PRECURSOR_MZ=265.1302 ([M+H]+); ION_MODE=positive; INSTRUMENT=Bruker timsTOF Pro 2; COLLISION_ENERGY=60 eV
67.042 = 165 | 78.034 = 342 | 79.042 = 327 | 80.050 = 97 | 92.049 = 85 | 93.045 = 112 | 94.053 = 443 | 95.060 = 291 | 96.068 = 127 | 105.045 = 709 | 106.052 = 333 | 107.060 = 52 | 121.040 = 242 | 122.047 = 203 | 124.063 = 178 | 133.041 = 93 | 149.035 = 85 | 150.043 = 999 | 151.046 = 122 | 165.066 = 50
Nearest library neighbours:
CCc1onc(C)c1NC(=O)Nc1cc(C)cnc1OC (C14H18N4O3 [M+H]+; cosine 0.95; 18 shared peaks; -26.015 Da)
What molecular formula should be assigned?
C12H16N4O3
Annotate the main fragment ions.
150.043 C7H6N2O2+; 105.045 C6H5N2+; 94.053 C5H6N2+; 79.042 C5H5N+; 78.034 C5H4N+
Structure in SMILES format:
COc1ncc(C)cc1NC(=O)NC1(C(N)=O)CC1
